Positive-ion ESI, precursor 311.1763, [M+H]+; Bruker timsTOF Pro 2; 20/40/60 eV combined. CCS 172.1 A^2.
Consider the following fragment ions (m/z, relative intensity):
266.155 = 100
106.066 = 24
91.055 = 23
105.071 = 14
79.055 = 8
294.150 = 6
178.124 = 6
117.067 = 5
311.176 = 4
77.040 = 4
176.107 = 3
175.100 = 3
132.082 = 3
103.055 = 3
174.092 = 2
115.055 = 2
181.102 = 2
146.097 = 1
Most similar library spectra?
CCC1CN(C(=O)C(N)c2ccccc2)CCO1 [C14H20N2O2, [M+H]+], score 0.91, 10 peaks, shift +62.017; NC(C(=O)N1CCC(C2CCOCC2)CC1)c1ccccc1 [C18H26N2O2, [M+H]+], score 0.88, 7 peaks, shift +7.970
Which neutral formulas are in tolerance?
C19H22N2O2 (+2.9 ppm), C16H26N2O2S (-8.0 ppm), C14H20F2N6 (-8.8 ppm); 25 CHNOPSFCl formulas within 10 ppm
Formula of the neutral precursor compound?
C19H22N2O2
Which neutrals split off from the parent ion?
CH3NO (formamide (or NH3 + CO)) to 266.155
Motif-indicating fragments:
91.055 = benzyl/tropylium, 77.040 = phenyl
Give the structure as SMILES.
NC(C(=O)N1CCOC(Cc2ccccc2)C1)c1ccccc1
